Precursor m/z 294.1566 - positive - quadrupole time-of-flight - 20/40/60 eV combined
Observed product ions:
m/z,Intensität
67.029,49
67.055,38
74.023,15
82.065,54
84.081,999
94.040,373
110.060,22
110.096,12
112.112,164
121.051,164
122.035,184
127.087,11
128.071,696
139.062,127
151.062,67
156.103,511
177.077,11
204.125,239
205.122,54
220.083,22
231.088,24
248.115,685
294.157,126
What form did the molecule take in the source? [M+H]+
Exact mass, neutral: 293.1488
Elemental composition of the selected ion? C13H20N5O3+
Fragmentation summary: 248.115 C11H14N5O2+, 204.125 C10H14N5+, 156.103 C8H14NO2+, 128.071 C6H10NO2+, 122.035 C5H4N3O+, 112.112 C7H14N+, 94.040 C4H4N3+, 84.081 C5H10N+
Give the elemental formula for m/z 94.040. C4H4N3+
Neutral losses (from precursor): C2H6O (ethanol) to 248.115
Class-specific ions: 84.081 = tetrahydropyridinium (piperidine type)
Deduce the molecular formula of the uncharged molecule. C13H19N5O3
Determine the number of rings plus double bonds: 7
Functional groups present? amide, aniline nitrogen, carbamate, piperidine
Enter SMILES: O(CC)C(=O)N1CCC(NC(=O)c2nccnc2N)CC1
